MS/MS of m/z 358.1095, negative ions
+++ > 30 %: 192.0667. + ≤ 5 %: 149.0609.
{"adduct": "[M-H]-", "candidate_formulas": "C19H18FNO5 (-0.3 ppm), C13H22N5O3PS (-3.7 ppm), C12H27ClN3O3PS (-8.8 ppm), C13H27Cl2N3O2S (-9.3 ppm); 90 CHNOPSFCl formulas within 10 ppm", "formula": "C19H18FNO5", "precursor_ion": "C19H17FNO5-", "smiles": "O=C(NCC(C(=O)O)c1ccc(F)cc1)c1ccc2c(c1)OCCCO2", "name": "3-[(3,4-dihydro-2H-1,5-benzodioxepin-7-yl)formamido]-2-(4-fluorophenyl)propanoic acid", "instrument": "Bruker timsTOF Pro 2", "collision_energy": "40 eV", "ccs": "191.7"}
